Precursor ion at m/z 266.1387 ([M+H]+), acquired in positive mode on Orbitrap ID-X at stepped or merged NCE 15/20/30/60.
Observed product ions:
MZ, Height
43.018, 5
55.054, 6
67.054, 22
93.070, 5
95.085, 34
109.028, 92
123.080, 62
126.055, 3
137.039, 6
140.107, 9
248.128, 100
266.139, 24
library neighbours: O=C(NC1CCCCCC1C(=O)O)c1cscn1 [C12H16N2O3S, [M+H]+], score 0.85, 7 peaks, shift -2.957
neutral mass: 265.1314
candidate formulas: C14H19NO4 (+0.1 ppm), C8H20N5O3P (+4.0 ppm), C11H20FNO5 (-4.3 ppm), C15H15N5 (-5.0 ppm); 8 CHNOPSFCl formulas within 5 ppm
formula: C14H19NO4
fragments: 248.128 C14H18NO3+, 123.080 C8H11O+, 109.028 C6H5O2+, 95.085 C7H11+, 67.054 C5H7+
smiles: Cc1occc1C(=O)NC1CCCCCC1C(=O)O
